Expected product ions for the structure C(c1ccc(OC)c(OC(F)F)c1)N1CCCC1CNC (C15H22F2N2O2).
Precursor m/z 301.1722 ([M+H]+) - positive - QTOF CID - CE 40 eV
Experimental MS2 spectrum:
mz,intensity,formula
125.0406,9,
137.0606,28,C8H9O2+
187.0572,100,C9H9F2O2+
